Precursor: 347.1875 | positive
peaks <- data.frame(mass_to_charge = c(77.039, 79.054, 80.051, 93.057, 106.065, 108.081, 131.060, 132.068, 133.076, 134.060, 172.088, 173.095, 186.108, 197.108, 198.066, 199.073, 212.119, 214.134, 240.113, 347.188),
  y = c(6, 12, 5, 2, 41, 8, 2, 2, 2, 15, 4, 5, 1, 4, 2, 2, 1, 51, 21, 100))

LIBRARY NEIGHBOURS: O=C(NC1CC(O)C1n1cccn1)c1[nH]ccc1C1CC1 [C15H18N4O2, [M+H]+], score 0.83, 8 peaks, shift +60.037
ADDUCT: [M+H]+
FORMULA: C21H22N4O
SMILES: O=C(Nc1cccc(-c2cn3c(n2)CCCC3)c1)c1cc[nH]c1C1CC1
INSTRUMENT: Bruker timsTOF Pro 2
COLLISION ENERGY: 20/40/60 eV combined
CCS: 195.4
